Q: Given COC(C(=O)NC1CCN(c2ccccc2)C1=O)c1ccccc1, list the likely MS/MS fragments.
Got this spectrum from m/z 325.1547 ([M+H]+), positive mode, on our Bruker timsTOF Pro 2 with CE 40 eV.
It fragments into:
77.038 7 C6H5+
91.054 13 C7H7+
105.070 11 C8H9+
106.065 100 C7H8N+
121.065 46 C8H9O+
132.081 69 C9H10N+
160.076 18 C10H10NO+
265.134 40 C17H17N2O+
CCS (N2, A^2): 181.2
